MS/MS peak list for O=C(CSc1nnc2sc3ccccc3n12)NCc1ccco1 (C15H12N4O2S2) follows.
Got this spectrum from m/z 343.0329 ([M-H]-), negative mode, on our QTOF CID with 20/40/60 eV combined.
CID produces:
strong (>30%): 174.0125
medium (5-30%): 142.0398 168.0111 205.9836 261.9990
weak (<5%): 194.0386 261.9911 343.0264
Collision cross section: 196.0
